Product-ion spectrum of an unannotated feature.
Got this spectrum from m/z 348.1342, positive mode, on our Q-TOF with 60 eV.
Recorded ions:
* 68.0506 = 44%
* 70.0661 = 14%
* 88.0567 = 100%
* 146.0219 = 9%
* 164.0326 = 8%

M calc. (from [M+H]+): 348.1342 - 1.0073 = 347.1269 Da
74 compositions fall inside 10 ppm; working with C15H17F4N3O2 (+3.6 ppm; RDBE 7).
Assigned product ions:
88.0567 C4H7FN+, loss of C11H11F3N2O2
70.0661 C4H8N+, loss of C11H10F4N2O2; pyrrolinium (proline/pyrrolidine immonium)
68.0506 C4H6N+, loss of C11H12F4N2O2
These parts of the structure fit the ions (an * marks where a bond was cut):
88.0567 *C1CC(F)CN1
Conclusion: 2-({1-[(2R,4S)-4-fluoropyrrolidine-2-carbonyl]pyrrolidin-3-yl}oxy)-5-(trifluoromethyl)pyridine, C15H17F4N3O2, C1CN(C(=O)C2CC(F)CN2)CC1Oc1ccc(C(F)(F)F)cn1.
